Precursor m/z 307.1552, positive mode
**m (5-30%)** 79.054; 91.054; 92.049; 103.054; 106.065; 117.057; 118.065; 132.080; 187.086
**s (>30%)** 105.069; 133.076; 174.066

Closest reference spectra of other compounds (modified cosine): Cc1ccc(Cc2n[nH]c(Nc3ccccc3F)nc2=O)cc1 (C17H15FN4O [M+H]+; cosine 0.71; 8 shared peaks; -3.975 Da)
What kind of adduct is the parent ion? [M+H]+
Candidate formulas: C18H18N4O (-0.4 ppm), C12H23ClF4N2 (-2.2 ppm), C11H15FN10 (+4.6 ppm); 14 CHNOPSFCl formulas within 5 ppm
Which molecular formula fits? C18H18N4O
Label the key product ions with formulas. 106.065 C7H8N+, 105.069 C8H9+, 103.054 C8H7+, 92.049 C6H6N+, 79.054 C6H7+
Canonical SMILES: Cc1ccc(Cc2n[nH]c(N(C)c3ccccc3)nc2=O)cc1
Instrument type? Orbitrap ID-X
CE: NCE 60%
